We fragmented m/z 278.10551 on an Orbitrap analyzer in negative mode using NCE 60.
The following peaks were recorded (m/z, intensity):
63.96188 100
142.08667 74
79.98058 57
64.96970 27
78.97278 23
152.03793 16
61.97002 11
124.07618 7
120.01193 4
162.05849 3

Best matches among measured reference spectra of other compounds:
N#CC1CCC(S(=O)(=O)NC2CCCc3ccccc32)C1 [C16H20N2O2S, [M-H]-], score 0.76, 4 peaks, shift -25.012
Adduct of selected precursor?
[M-H]-
Which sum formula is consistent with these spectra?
C11H21NO5S
Can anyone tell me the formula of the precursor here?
C11H20NO5S-
Best-matching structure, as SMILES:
COCC(C)S(=O)(=O)NC1CCC(C(=O)O)CC1
